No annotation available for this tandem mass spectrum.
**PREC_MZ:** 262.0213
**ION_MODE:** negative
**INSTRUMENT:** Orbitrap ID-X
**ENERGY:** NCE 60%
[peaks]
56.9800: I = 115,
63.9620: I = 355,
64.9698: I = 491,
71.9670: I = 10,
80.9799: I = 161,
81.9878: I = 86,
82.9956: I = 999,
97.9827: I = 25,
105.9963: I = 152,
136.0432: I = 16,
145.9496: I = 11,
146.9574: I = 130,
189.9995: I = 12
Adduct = [M-H]-
Neutral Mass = 263.0286
Precursor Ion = C9H12NO4S2-
Formula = C9H13NO4S2
Rdbe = 4
Smiles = CCN(CC)S(=O)(=O)c1csc(C(=O)O)c1
